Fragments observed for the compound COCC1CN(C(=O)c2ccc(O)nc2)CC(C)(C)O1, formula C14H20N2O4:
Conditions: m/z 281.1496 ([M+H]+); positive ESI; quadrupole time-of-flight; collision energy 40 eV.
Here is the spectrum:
84.0810	79	C5H10N+
86.0965	27	C5H12N+
94.0291	182	C5H4NO+
110.0965	26	C7H12N+
122.0240	999	C6H4NO2+
124.0394	56	C6H6NO2+
128.1068	39	C7H14NO+
160.1335	50	C8H18NO2+
CCS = 162.8
